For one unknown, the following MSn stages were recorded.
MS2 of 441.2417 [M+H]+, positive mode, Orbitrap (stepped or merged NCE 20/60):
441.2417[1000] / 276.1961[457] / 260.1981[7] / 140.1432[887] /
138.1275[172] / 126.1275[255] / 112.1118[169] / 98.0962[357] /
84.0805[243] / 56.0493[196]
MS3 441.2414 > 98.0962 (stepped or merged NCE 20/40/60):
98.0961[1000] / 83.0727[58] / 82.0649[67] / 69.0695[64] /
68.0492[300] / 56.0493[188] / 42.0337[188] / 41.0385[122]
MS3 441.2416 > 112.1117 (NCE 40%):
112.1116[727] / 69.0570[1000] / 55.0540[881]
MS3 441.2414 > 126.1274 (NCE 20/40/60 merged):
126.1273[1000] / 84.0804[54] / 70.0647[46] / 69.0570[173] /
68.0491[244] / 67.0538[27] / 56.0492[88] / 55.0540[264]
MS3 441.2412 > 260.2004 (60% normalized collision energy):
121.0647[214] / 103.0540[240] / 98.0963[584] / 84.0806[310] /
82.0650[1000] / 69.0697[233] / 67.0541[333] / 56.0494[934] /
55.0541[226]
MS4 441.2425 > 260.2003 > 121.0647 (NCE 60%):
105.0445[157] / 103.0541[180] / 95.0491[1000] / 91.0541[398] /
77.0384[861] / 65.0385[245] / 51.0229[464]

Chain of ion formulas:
C22H37N2O5S+ -(C16H25NO5S)-> C6H12N+
C22H37N2O5S+ -(C15H23NO5S)-> C7H14N+
C22H37N2O5S+ -(C14H21NO5S)-> C8H16N+
C22H37N2O5S+ -(C5H11NO4S)-> C17H26NO+ -(C9H17N)-> C8H9O+
Predicted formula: C22H36N2O5S. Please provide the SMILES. C1CC(CCCCOc2ccc(CC(NS(=O)(=O)CCCC)C(=O)O)cc2)CCN1. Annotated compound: tirofiban.
